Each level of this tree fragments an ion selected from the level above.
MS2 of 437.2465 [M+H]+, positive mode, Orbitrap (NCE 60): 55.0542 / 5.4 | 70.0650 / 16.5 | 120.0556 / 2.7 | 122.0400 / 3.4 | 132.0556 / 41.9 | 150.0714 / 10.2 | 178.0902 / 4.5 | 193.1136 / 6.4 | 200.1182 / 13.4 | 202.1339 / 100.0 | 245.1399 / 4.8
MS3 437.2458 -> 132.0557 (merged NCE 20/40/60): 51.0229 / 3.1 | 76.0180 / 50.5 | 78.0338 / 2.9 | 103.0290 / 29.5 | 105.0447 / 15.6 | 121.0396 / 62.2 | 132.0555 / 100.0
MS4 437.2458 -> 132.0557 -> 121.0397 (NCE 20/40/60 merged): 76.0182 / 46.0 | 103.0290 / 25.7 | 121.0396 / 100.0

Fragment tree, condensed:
C24H30FN6O+ -(C17H24FN3O)-> C7H6N3+
Neutral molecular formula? C24H29FN6O. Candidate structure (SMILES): CC1CCN(c2ccc(-c3noc(CN4CCN(c5ccccc5F)CC4)n3)cn2)CC1.
